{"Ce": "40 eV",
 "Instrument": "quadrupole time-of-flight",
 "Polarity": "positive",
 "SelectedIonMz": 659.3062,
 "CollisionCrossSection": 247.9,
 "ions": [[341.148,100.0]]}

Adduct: [2M+Na]+. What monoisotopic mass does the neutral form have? 318.1580. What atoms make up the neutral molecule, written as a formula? C17H22N2O4.
